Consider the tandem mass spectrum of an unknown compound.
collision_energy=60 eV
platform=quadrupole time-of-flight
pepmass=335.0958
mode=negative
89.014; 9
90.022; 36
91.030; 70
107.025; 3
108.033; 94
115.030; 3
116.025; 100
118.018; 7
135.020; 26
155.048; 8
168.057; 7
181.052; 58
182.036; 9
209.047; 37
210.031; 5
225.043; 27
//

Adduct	[M-H]-
Formula	C18H13FN4O2
Smiles	N#Cc1c[nH]c(C(=O)Nc2cccn(Cc3ccc(F)cc3)c2=O)c1
